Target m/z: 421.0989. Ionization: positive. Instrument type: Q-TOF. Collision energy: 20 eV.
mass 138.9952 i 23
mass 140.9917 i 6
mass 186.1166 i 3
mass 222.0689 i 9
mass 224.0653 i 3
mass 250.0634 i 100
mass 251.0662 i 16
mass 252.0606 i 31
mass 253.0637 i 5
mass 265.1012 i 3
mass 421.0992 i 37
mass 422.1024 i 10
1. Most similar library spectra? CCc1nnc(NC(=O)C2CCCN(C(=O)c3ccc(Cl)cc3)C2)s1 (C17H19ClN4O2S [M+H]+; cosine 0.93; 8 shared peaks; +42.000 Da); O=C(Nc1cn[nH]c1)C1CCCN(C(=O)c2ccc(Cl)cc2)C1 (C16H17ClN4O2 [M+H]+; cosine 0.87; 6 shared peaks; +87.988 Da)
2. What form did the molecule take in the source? [M+H]+
3. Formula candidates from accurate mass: C20H21ClN2O4S (+1.4 ppm), C22H22Cl2O4 (+5.0 ppm), C15H23F3O6S2 (+6.7 ppm), C11H22Cl2F4N4O4 (-9.0 ppm); 269 CHNOPSFCl formulas within 10 ppm
4. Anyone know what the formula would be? C20H21ClN2O4S
5. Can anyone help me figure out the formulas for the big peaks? 250.0634 C13H13ClNO2+, 222.0689 C12H13ClNO+, 138.9952 C7H4ClO+
6. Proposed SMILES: CS(=O)(=O)c1ccc(NC(=O)C2CCCN(C(=O)c3ccc(Cl)cc3)C2)cc1
